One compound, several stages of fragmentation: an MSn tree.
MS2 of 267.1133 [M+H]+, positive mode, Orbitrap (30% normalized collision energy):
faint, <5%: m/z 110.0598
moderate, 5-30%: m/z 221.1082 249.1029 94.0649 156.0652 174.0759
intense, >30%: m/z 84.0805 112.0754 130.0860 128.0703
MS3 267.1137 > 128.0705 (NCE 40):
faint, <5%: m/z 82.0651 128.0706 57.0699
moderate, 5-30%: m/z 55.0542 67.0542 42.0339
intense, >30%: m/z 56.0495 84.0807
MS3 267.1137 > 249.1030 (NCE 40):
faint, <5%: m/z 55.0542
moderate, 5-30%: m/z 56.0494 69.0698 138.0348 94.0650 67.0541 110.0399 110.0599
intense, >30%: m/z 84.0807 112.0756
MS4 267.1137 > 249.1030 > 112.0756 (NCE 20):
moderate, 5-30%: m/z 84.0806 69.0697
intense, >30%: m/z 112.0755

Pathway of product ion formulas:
C13H16FN2O3+ -(C7H6FNO)-> C6H10NO2+
C13H16FN2O3+ -(H2O)-> C13H14FN2O2+ -(C7H4FNO)-> C6H10NO+
Question: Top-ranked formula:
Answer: C13H15FN2O3
Question: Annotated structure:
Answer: C(=O)(Nc1ccccc1F)N1CCCC(C(=O)O)C1
